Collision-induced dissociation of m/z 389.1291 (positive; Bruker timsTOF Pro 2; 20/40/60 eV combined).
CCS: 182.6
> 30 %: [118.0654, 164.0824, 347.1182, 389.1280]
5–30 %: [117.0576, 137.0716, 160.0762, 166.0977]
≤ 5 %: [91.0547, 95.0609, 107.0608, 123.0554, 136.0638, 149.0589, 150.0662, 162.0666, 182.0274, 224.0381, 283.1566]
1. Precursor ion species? [M+H]+
2. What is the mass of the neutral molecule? 388.1205
3. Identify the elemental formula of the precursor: C18H21N4O4S+
4. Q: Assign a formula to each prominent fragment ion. 347.1182 C16H19N4O3S+, 164.0824 C8H10N3O+, 160.0762 C10H10NO+, 137.0716 C7H9N2O+, 118.0654 C8H8N+
5. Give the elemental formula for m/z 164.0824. C8H10N3O+
6. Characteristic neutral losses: C2H2O (ketene) to 347.1182
7. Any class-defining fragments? 91.0547 = benzyl/tropylium
8. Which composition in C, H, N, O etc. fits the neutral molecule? C18H20N4O4S
9. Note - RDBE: 11
10. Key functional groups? amide; sulfonamide; benzene ring; pyrimidine
11. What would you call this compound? 7-[(1-acetyl-2,3-dihydro-1H-indol-6-yl)sulfonyl]-3-methyl-3H,4H,5H,6H,7H,8H-pyrido[3,4-d]pyrimidin-4-one
12. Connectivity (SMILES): CC(=O)N1CCc2ccc(S(=O)(=O)N3CCc4c(ncn(C)c4=O)C3)cc21
